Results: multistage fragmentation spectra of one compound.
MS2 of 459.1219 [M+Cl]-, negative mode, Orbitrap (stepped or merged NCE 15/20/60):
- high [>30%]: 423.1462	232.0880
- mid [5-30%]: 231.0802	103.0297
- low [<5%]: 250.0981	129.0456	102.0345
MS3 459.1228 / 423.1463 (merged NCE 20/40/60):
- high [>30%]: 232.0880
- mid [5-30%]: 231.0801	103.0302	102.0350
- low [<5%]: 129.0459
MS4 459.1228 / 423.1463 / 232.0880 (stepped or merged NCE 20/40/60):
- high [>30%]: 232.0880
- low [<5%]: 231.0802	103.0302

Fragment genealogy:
C25H20ClN4O3-, minus ClH gives C25H19N4O3-, minus C10H9NO3 gives C15H10N3-
1. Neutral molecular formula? C25H20N4O3
2. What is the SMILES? CCOC(=O)c1cccc(NC(=O)c2cnc(-c3ccccc3)nc2-c2ccncc2)c1
3. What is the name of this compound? ETHYL 3-[2-PHENYL-4-(PYRIDIN-4-YL)PYRIMIDINE-5-AMIDO]BENZOATE
